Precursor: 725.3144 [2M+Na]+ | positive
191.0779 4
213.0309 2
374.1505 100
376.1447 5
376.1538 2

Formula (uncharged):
C17H25N3O3S
Peak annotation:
374.1505 C17H25N3NaO3S+
What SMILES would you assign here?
CS(=O)(=O)N1CC(CNC(=O)NCC2CCCc3ccccc32)C1
Compound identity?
3-[(1-methanesulfonylazetidin-3-yl)methyl]-1-[(1,2,3,4-tetrahydronaphthalen-1-yl)methyl]urea
Instrument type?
Bruker timsTOF Pro 2
CE:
60 eV
CCS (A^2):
259.8
